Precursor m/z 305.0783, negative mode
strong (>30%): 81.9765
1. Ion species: [M-H]-
2. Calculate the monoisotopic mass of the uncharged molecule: 306.0850
3. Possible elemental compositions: C12H16F2N2O3S (+2.0 ppm), C15H10N6O2 (-3.1 ppm), C7H17ClF2N6OS (+4.8 ppm), C15H15FN2O2S (+5.7 ppm), C18H14N2OS (+9.4 ppm); 65 CHNOPSFCl formulas within 10 ppm
4. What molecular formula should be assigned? C12H16F2N2O3S
5. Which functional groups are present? amide, alcohol, methoxy
6. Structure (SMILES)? COc1cc(C(=O)NCC2(O)CCC(F)(F)CC2)sn1
7. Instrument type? Bruker timsTOF Pro 2
8. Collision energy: 60 eV
9. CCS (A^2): 167.1
